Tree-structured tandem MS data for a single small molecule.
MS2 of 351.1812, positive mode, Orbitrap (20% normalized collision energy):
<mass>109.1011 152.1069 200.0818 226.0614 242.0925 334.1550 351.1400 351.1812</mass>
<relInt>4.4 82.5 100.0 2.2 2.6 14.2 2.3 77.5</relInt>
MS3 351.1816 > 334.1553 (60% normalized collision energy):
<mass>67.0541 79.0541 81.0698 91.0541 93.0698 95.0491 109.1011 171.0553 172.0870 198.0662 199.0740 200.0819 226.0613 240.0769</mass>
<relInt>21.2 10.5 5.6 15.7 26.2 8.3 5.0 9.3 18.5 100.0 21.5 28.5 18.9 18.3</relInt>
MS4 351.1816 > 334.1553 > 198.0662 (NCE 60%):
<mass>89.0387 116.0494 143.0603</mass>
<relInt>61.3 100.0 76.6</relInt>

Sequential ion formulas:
C20H23N4O2+ -(H3N)-> C20H20N3O2+ -(C9H12O)-> C11H8N3O+
PRECURSOR_TYPE: [M+H]+
Candidate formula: C20H22N4O2
SMILES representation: O=C(CC1CC2CCC(C1)N2)Nc1ccc2nc(-c3ccco3)[nH]c2c1
